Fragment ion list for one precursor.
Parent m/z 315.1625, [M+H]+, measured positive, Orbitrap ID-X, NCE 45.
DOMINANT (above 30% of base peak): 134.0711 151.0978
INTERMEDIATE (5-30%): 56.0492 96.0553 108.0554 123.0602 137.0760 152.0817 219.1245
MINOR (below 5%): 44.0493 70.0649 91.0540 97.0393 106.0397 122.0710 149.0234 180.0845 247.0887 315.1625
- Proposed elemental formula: C17H19FN4O
- Connectivity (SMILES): Cc1ccc(CCC(=O)N2CC(Nc3ncccn3)C2)cc1F
